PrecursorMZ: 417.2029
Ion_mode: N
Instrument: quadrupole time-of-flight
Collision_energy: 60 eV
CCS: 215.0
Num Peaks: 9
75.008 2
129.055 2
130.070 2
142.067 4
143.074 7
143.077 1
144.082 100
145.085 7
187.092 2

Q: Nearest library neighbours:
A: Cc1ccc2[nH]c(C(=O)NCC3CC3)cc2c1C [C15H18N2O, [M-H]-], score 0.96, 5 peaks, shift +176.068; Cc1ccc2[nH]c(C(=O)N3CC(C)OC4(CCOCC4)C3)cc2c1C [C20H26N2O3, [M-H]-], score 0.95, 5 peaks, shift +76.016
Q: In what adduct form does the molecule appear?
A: [M+HCOO]-
Q: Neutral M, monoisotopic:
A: 372.2049
Q: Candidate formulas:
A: C21H28N2O4 (-0.6 ppm), C16H31F3N2O2S (-3.1 ppm), C15H34Cl2N4O2 (-3.2 ppm), C15H33ClN2O6 (+5.3 ppm), C11H29FN8O3S (-5.5 ppm); 55 CHNOPSFCl formulas within 10 ppm
Q: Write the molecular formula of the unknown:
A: C21H28N2O4
Q: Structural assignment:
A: CCOC(=O)COC1CCC(NC(=O)c2cc3c(C)c(C)ccc3[nH]2)CC1
